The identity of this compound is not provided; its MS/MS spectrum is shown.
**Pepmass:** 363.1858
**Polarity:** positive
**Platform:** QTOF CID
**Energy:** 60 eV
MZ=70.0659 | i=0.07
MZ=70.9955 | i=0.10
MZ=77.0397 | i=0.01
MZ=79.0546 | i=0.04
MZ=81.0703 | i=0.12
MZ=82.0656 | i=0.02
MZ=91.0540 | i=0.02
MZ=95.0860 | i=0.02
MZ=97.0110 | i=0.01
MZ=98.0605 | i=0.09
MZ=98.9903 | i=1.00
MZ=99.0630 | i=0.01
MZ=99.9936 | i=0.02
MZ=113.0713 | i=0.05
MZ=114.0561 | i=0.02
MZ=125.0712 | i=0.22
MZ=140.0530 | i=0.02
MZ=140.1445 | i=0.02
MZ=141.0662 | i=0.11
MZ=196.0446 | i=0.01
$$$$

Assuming [M+H]+, what neutral mass results? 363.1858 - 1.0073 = 362.1785 Da.
Formula: C18H26N4O2S, +2.4 ppm, RDBE 8 (one of 59 candidates at 10 ppm).
Peak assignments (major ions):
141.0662 C6H9N2O2+, loss of C12H18N2S
125.0712 C6H9N2O+, loss of C12H18N2OS
113.0713 C5H9N2O+, loss of C13H18N2OS
98.0605 C5H8NO+, loss of C13H19N3OS
81.0703 C6H9+, loss of C12H18N4O2S
79.0546 C6H7+, loss of C12H20N4O2S
70.0659 C4H8N+, loss of C14H19N3O2S; pyrrolinium (proline/pyrrolidine immonium)
These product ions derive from Cc1nnsc1C(=O)N1CCCC1C(=O)N1CCCC1C1CCCC1, molecular formula C18H26N4O2S.
